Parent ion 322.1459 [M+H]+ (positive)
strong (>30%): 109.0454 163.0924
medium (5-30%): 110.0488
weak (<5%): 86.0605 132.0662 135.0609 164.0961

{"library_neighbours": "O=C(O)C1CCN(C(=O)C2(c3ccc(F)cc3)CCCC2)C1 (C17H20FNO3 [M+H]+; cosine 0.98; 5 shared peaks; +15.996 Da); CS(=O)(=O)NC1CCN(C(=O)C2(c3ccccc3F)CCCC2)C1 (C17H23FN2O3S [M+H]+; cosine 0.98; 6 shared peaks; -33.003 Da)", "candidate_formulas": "C10H17F6N5 (-0.6 ppm), C17H20FNO4 (+3.1 ppm), C13H25ClN3O2P (+4.1 ppm), C11H21FN5O3P (+6.3 ppm), C14H24FNO4S (-7.4 ppm); 35 CHNOPSFCl formulas within 10 ppm", "formula": "C17H20FNO4", "smiles": "O=C(O)C1CN(C(=O)C2(c3cccc(F)c3)CCCC2)CCO1", "instrument": "Bruker timsTOF Pro 2", "collision_energy": "40 eV", "ccs": "168.2"}
